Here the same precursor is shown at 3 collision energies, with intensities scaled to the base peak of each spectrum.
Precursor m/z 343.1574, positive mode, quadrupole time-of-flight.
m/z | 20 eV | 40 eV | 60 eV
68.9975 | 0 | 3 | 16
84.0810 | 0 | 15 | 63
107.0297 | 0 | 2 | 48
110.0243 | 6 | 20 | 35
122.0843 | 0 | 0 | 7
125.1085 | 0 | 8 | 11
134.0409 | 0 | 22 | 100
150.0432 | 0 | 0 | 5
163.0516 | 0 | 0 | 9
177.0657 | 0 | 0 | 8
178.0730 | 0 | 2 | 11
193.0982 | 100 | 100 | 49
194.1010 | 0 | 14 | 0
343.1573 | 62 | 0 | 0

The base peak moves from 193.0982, C10H13N2O2+, at the lowest energy to 134.0409, C8H5FN+, at the highest.
{"adduct": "[M+H]+", "fragments": "193.0982 C10H13N2O2+, 178.0730 C9H10N2O2+, 134.0409 C8H5FN+, 125.1085 C7H13N2+, 107.0297 C7H4F+", "formula": "C18H19FN4O2", "smiles": "c1(CNC(=O)c2c(C)nc(C(C)(C)C)[nH]c2=O)ccc(C#N)cc1F"}
